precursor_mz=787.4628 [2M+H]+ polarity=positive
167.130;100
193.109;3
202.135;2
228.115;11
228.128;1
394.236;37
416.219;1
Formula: C21H27N7O
Name: N-[5-ethyl-1-(3-methylphenyl)-1H-pyrazol-4-yl]-4-(5-methyl-1H-pyrazol-3-yl)piperazine-1-carboxamide
Smiles: CCc1c(NC(=O)N2CCN(c3cc(C)[nH]n3)CC2)cnn1-c1cccc(C)c1
Instrument: Bruker timsTOF Pro 2
Collision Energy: 40 eV
Ccs: 266.6
